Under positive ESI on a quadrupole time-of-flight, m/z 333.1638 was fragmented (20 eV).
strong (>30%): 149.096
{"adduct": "[M+H]+", "formula": "C18H24N2O2S", "fragments": "149.096 C10H13O+", "smiles": "N(C)(Cc1cc(C)c(OC)c(C)c1)C(=O)Cc1csc(CC)n1"}
